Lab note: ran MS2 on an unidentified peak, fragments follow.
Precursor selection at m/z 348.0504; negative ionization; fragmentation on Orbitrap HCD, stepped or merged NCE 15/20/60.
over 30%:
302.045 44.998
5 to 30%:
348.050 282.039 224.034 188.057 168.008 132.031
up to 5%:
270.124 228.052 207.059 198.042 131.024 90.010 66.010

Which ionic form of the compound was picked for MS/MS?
[M+HCOO]-
Calculated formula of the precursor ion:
C11H12ClFN5O5-
Fragmentation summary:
302.045 C10H10ClFN5O3-, 282.039 C10H9ClN5O3-, 132.031 C5H2N5-
Suggest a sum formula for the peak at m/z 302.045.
C10H10ClFN5O3-
Best-fit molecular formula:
C10H11ClFN5O3
How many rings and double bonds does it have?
7
Contained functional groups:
alcohol, imidazole, pyrimidine, aryl chloride
Structure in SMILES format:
C(O)C1OC(n2cnc3c(N)nc(Cl)nc32)C(F)C1O
Best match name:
Clofarabine
